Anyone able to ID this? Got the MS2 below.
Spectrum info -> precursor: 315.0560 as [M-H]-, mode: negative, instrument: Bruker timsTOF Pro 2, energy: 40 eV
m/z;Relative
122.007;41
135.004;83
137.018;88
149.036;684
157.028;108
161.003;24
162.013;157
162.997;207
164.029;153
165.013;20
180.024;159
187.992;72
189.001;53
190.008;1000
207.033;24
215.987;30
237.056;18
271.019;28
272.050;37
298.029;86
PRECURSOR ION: C14H11N4O3S-
FRAGMENTS: 298.029 C14H8N3O3S-; 190.008 C8H4N3OS-; 164.029 C7H6N3S-; 162.997 C7H3N2OS-; 162.013 C7H4N3S-
FORMULA: C14H12N4O3S
GROUPS: amide; furan; thiazole
SMILES: n1c(-c2c[nH]c(C(N)=O)c2)csc1NC(=O)c1ccoc1C
